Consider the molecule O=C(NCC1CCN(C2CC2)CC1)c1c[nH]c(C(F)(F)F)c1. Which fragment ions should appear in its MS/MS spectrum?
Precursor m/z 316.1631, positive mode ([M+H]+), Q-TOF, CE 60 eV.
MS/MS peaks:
142.0104;999
162.0167;439
138.1283;162
114.0154;152
109.0890;29
94.0653;24
